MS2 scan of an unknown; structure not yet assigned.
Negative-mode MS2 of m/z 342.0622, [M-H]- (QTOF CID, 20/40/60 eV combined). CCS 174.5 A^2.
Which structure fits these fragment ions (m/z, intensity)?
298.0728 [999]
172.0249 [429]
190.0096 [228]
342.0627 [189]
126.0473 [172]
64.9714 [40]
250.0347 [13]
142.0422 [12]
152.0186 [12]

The [M-H]- assignment implies a neutral mass of 342.0622 + 1.0073 = 343.0695 Da.
Mass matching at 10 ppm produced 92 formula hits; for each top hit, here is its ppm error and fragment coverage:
C10H13N7O5S -1.2 ppm, 100%
C15H15F2NO4S +1.4 ppm, 100%
C18H17NO2S2 -1.7 ppm, 100%
Explained-intensity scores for C15H15F2NO4S and C10H13N7O5S are indistinguishable; the molecular formula is C15H15F2NO4S (+1.4 ppm, RDBE 8).
Given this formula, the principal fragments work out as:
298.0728 C14H14F2NO2S-, loss of carbon dioxide (CO2)
172.0249 C4H8F2NO2S-, loss of C11H6O2
126.0473 C10H6-, loss of C5H8F2NO4S
64.9714 HO2S-, loss of C15H13F2NO2
Interpreted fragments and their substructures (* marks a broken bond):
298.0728 *c1cccc2c(S(=O)(=O)N(CC)CC(F)F)cccc12
172.0249 *S(=O)(=O)N(CC)CC(F)F
126.0473 *c1cccc2c(*)cccc12
Formula C15H15F2NO4S - structure CCN(CC(F)F)S(=O)(=O)c1cccc2c(C(=O)O)cccc12.
